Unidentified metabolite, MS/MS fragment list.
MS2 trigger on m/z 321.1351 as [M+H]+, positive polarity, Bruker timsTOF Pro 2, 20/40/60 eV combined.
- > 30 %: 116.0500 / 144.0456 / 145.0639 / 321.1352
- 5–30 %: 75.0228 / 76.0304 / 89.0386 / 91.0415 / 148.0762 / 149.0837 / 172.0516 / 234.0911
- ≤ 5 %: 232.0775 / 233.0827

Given [M+H]+, one obtains M = 321.1351 - 1.0073 = 320.1278 Da.
54 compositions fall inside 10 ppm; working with C18H16N4O2 (+1.6 ppm; RDBE 13).
Annotated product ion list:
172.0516 C9H6N3O+, loss of C9H11NO
145.0639 C10H9O+, loss of C8H8N4O
144.0456 C9H6NO+, loss of C9H11N3O
116.0500 C8H6N+, loss of C10H11N3O2
89.0386 C7H5+, loss of C11H12N4O2
Final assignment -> 1-[3-(1H-1,2,3-triazol-1-yl)benzoyl]-1,2,3,4-tetrahydroquinolin-8-ol, C18H16N4O2, O=C(c1cccc(-n2ccnn2)c1)N1CCCc2cccc(O)c21
